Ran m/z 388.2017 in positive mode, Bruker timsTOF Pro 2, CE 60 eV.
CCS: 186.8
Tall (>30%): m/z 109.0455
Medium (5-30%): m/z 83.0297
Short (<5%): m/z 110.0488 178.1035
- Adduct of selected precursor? [M+H]+
- What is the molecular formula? C19H25F4N3O
- Deduced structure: c1(CN2CCCC2C(=O)NC2CCN(CC(F)(F)F)CC2)ccc(F)cc1
